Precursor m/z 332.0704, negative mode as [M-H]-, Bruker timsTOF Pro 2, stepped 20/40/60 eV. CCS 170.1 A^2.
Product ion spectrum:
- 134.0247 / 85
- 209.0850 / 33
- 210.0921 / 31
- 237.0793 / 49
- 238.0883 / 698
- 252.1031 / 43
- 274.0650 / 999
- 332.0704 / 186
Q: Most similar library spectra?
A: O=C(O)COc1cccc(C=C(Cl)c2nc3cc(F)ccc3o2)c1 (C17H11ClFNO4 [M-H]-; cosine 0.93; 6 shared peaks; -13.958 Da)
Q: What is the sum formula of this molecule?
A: C17H16ClNO4
Q: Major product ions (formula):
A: 274.0650 C15H13ClNO2-, 252.1031 C16H14NO2-, 238.0883 C15H12NO2-, 237.0793 C15H11NO2-, 210.0921 C14H12NO-, 209.0850 C14H11NO-, 134.0247 C7H4NO2-
Q: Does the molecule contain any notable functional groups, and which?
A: carboxylic acid; amide; benzene ring; aryl chloride
Q: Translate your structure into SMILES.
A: c1(NC(=O)c2cc(C)c(C)cc2Cl)cccc(OCC(=O)O)c1
